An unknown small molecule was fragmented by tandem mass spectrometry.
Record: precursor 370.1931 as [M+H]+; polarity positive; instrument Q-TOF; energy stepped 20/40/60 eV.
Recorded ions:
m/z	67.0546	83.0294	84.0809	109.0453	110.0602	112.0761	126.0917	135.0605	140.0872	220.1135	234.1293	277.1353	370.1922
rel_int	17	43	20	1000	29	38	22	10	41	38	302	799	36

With [M+H]+ as the ion type, we get M = 370.1931 - 1.0073 = 369.1858.
At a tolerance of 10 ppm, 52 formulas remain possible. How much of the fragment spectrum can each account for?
C21H24FN3O2 +1.5 ppm, 100%
C18H25F2N3O3 -1.6 ppm, 100%
C11H22F3N9O2 +2.6 ppm, 100%
The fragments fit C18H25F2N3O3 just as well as C21H24FN3O2, but the true formula is C21H24FN3O2 (+1.5 ppm, RDBE 11).
MS2 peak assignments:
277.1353 C15H18FN2O2+, loss of C6H7N
234.1293 C14H17FNO+, loss of C7H8N2O
140.0872 C8H11FN+, loss of C13H14N2O2
112.0761 C6H10NO+, loss of C15H15FN2O
109.0453 C7H6F+, loss of C14H19N3O2; fluorobenzyl
It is N4-[(3-fluorophenyl)methyl]-N4-methyl-N1-phenylpiperidine-1,4-dicarboxamide, C21H24FN3O2; SMILES string CN(Cc1cccc(F)c1)C(=O)C1CCN(C(=O)Nc2ccccc2)CC1.
